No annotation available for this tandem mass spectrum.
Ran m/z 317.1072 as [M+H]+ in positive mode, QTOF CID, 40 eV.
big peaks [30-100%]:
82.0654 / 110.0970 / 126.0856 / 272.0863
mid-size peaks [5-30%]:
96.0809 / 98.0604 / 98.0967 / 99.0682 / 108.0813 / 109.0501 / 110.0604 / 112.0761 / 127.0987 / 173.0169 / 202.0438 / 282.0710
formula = C14H18ClFN2O3
smiles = NC(=O)C1(O)CCCN(CCOc2ccc(F)cc2Cl)C1
